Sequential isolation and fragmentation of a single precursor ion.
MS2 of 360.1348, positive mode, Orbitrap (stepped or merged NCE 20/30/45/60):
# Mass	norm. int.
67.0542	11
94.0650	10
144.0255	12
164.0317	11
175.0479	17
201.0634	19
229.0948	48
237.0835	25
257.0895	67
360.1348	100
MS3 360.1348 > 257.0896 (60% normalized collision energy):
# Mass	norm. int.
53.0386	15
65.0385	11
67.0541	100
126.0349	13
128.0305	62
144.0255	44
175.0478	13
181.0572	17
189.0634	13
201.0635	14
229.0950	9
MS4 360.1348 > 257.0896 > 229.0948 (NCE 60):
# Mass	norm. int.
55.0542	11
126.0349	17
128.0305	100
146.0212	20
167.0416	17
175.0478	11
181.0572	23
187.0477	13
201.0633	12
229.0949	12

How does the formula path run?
C16H21F3N3OS+ -(C4H9NS)-> C12H12F3N2O+ -(CO)-> C11H12F3N2+
Adduct: [M+H]+
Formula: C16H20F3N3OS
Name: 4-{1-[3-(trifluoromethyl)pyridin-2-yl]piperidine-3-carbonyl}thiomorpholine
Smiles: O=C(C1CCCN(c2ncccc2C(F)(F)F)C1)N1CCSCC1
